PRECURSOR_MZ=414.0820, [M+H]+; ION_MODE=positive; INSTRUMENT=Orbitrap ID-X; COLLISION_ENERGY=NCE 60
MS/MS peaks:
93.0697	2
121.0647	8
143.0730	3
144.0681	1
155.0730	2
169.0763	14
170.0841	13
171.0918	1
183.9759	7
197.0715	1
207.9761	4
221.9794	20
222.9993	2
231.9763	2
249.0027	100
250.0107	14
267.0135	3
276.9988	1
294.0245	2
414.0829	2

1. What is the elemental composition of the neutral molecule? C20H20BrN3O2
2. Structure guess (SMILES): O=C(NCCc1ccc(O)cc1)C1CCC2=Nc3ccc(Br)cc3CN21
3. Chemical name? (Rac)-NMDAR antagonist 1
